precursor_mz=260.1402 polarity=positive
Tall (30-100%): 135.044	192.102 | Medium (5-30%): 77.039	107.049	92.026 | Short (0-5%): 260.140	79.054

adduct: [M+H]+
neutral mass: 259.1321
formula: C14H17N3O2
precursor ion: C14H18N3O2+
diagnostic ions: 135.044 = methylenedioxybenzyl or methoxybenzoyl; 77.039 = phenyl
groups: amide; methoxy; benzene ring; imidazole
smiles: O(C)c1ccc(C(=O)NCCCn2ccnc2)cc1
name: N-[3-(1H-imidazol-1-yl)propyl]-4-methoxybenzamide
instrument: Bruker timsTOF Pro 2
collision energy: 20/40/60 eV combined
ccs: 163.9
